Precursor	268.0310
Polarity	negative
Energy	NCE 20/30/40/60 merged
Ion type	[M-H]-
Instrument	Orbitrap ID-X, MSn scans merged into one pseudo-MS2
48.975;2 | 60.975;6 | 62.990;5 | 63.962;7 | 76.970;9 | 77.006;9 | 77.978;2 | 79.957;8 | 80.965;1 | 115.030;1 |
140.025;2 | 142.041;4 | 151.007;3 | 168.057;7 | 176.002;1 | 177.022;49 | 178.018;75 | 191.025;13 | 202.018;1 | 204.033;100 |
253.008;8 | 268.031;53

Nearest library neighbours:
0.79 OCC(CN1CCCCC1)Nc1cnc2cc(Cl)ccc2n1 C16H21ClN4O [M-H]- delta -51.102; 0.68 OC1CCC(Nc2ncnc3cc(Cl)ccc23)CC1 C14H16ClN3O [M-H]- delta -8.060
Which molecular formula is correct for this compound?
C11H12ClN3OS
Write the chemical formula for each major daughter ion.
253.008 C10H8ClN3OS-; 204.033 C10H7ClN3-; 191.025 C9H6ClN3-; 178.018 C8H5ClN3-; 177.022 C9H6ClN2-; 168.057 C10H6N3-; 77.006 C2H5OS-; 60.975 CHOS-
In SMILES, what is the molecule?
C[S+]([O-])CCNc1ccc2cc(Cl)cnc2n1
